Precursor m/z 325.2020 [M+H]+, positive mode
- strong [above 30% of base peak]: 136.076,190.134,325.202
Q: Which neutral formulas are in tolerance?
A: C19H24N4O (-0.9 ppm), C11H28N6O3S (+1.1 ppm), C14H24F4N4 (+3.1 ppm), C16H30F2O2S (+3.9 ppm); 12 CHNOPSFCl formulas within 5 ppm
Q: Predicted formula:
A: C19H24N4O
Q: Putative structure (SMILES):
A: CC(C)c1[nH]ccc1C(=O)N1Cc2ncccc2N2CCCC2C1
Q: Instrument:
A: Orbitrap ID-X
Q: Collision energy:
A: NCE 15
